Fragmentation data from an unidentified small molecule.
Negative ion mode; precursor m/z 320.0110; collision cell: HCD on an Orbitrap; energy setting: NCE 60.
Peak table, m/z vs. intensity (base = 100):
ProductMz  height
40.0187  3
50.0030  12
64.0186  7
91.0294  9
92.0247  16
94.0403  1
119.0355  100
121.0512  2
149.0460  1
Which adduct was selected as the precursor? [M-H]-
Which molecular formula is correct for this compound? C13H9Cl2N5O
Structure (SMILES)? O=C(NCc1ccc(Cl)cc1Cl)c1ccc2nncn2n1
